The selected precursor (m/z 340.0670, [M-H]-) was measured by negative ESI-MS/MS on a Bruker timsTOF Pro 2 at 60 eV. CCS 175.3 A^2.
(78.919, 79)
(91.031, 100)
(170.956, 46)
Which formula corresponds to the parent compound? C14H20BrN3O2. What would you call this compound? 1-(3-bromopyridin-4-yl)-3-(2,2,5,5-tetramethyloxolan-3-yl)urea. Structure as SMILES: CC1(C)CC(NC(=O)Nc2ccncc2Br)C(C)(C)O1.
